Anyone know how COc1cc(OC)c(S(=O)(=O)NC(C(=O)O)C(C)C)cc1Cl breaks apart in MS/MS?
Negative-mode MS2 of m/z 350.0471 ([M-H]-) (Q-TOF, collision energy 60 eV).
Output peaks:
short (≤ 5 %): 141.0119; 120.0100
medium (5–30 %): 154.9908; 125.9877; 140.9980; 233.9632
tall (> 30 %): 155.9860; 77.9647
CCS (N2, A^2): 185.0
